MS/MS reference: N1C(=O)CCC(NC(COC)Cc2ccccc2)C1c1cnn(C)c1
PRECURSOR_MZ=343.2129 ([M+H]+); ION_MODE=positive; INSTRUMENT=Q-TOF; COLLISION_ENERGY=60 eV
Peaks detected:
BIG PEAKS [>30%]: m/z 91.0547 [C7H7+]
MID-SIZE PEAKS [5-30%]: m/z 95.0612 [C5H7N2+], 115.0547 [C9H7+], 117.0705 [C9H9+]
SMALL PEAKS [<5%]: m/z 83.0612 [C4H7N2+], 107.0609 [C6H7N2+], 109.0763 [C6H9N2+], 119.0606 [C7H7N2+], 121.0638, 121.0767 [C7H9N2+], 124.0873 [C6H10N3+], 133.0764 [C8H9N2+], 134.0717 [C7H8N3+], 136.0875 [C7H10N3+], 148.0876 [C8H10N3+], 150.1029 [C8H12N3+], 160.0881 [C9H10N3+]
